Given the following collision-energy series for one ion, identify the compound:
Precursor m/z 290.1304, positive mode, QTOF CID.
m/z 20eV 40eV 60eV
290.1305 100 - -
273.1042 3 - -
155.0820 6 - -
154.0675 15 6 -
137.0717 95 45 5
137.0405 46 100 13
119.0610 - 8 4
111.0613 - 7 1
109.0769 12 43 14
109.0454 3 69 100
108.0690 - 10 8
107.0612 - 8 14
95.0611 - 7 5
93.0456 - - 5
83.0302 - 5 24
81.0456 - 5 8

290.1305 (C15H17FN3O2+) is most intense at low collision energy but is overtaken by 109.0454 (C7H6F+) at high collision energy.
Which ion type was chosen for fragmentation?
[M+H]+
Formula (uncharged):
C15H16FN3O2
Structure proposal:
c1ccc(C(=O)NC2(c3ncc[nH]3)CCOC2)c(C)c1F
Proposed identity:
3-fluoro-N-[3-(1H-imidazol-2-yl)oxolan-3-yl]-2-methylbenzamide
